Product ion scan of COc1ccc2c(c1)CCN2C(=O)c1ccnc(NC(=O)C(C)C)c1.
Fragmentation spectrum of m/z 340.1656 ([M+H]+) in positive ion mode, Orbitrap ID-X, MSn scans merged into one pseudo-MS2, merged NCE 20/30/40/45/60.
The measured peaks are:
#MZ  Abundance %  assignment
50.015  7
66.034  19  C4H4N+
67.042  14  C4H5N+
77.038  13  C6H5+
79.054  23  C6H7+
93.045  13  C5H5N2+
94.052  35  C5H6N2+
95.036  6
95.049  15
104.049  5  C7H6N+
105.057  7  C7H7N+
106.065  21  C7H8N+
121.040  10  C6H5N2O+
133.052  10  C8H7NO+
134.060  100  C8H8NO+
148.076  6  C9H10NO+
149.083  35  C9H11NO+
270.124  43  C15H16N3O2+
271.108  6
322.155  5  C19H20N3O2+
